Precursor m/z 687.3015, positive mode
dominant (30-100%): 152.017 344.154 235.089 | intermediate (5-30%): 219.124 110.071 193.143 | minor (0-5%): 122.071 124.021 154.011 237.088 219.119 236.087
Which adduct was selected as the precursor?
[2M+H]+
Neutral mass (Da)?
343.1467
Neutral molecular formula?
C17H21N5OS
Title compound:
N-[1-(2-cyclopropyl-1,3-thiazole-5-carbonyl)piperidin-4-yl]-N-methylpyridazin-3-amine
Which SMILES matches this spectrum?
CN(c1cccnn1)C1CCN(C(=O)c2cnc(C3CC3)s2)CC1
Instrument:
Bruker timsTOF Pro 2
Which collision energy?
60 eV
CCS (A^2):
249.8
